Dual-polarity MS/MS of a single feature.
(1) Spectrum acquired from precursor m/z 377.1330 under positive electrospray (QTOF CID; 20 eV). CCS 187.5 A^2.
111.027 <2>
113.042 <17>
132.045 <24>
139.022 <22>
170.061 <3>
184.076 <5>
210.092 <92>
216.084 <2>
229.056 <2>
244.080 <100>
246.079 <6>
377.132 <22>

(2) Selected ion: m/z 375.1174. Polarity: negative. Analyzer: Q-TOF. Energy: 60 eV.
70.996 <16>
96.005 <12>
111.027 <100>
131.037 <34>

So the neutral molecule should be 376.1257 from 377.1330 as [M+H]+; 376.1247 from 375.1174 as [M-H]-.
1. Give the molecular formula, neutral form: C22H20N2O2S
2. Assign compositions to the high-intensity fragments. from the [M-H]- precursor, 131.037 C8H5NO-; 111.027 C6H7S-; 96.005 C5H4S-
3. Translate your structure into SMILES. Cc1cc(C(=O)Nc2ccccc2COc2ccc(CC#N)cc2)sc1C
